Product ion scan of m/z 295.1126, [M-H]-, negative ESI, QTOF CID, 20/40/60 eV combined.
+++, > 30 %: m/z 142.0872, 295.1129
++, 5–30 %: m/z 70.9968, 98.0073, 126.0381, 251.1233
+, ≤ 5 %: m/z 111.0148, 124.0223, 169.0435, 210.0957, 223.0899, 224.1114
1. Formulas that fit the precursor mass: C14H20N2O3S (+1.4 ppm), C9H21ClN6OS (+4.3 ppm), C13H25ClO3S (-4.8 ppm), C10H20N2O8 (-7.1 ppm), C11H22Cl2N4O (+9.5 ppm); 34 CHNOPSFCl formulas within 10 ppm
2. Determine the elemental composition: C14H20N2O3S
3. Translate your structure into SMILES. Cc1ncsc1CCC(=O)N1CCC(CC(=O)O)CC1
